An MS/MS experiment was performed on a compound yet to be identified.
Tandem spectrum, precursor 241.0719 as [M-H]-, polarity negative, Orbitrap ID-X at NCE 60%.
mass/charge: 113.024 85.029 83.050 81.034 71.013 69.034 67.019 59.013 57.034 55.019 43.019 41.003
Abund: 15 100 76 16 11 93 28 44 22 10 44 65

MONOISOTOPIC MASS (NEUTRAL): 242.0790
Precursor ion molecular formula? C11H13O6-
Are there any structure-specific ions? 59.013 = acetate or sugar cross-ring ion
Deduce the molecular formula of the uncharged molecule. C11H14O6
Predicted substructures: lactone; alcohol
Can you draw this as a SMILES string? CC=CC1OC2=C(C(=O)OC2(C)O)C(O)C1O
Identified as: Massarilactone D
Organism(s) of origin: Carpobrotus edulis
